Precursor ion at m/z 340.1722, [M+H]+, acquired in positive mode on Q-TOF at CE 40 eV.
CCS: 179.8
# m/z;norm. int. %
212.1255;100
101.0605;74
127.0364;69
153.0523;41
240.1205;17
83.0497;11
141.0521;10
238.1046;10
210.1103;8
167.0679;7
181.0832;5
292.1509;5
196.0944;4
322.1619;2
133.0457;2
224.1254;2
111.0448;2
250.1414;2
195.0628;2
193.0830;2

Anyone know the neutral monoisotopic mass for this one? 339.1646. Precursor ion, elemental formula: C18H24F2NO3+. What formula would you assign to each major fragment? 212.1255 C12H16F2N+, 127.0364 C7H5F2+, 101.0605 C5H9O2+. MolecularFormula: C18H23F2NO3. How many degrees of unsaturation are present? 7. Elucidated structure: O=C(N1CCC(Cc2cc(F)ccc2F)CC1)C1(CO)CCCO1. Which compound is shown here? (2-{4-[(2,5-difluorophenyl)methyl]piperidine-1-carbonyl}oxolan-2-yl)methanol.
